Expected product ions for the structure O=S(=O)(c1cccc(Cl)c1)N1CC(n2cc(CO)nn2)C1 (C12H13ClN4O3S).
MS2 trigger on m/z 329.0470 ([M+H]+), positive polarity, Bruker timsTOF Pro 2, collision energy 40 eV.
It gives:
#Mass	abundance	assignment
75.0240	3	C6H3+
80.0504	3
107.0615	5
111.0004	100
129.0107	4
139.0060	6
174.9623	11	C6H4ClO2S+
